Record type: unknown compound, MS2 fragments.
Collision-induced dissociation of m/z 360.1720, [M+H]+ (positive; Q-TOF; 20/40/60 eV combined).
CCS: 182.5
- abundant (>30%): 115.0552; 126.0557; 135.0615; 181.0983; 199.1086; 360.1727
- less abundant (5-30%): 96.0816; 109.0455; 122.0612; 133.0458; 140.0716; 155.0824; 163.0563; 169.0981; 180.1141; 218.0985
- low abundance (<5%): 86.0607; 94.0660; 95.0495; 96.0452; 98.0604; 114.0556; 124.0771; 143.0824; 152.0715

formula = C19H22FN3O3
smiles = CNC(=O)C1CC(=O)N(C2CN(C(=O)C3(c4ccc(F)cc4)CC3)C2)C1
name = 1-{1-[1-(4-fluorophenyl)cyclopropanecarbonyl]azetidin-3-yl}-N-methyl-5-oxopyrrolidine-3-carboxamide
